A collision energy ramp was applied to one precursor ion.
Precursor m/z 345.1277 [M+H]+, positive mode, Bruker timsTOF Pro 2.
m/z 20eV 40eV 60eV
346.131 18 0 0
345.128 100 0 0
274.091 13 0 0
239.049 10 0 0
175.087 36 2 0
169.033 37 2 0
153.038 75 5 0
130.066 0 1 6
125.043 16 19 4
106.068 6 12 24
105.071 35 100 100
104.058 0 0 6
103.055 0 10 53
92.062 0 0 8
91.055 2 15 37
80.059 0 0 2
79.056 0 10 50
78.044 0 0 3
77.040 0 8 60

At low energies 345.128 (C18H21N2O3S+) dominates the spectrum; 105.071 (C8H9+) does so at high energies.
FORMULA	C18H20N2O3S
SMILES	Cc1ccc(S(=O)(=O)NC2CCN(c3ccccc3)C2=O)c(C)c1
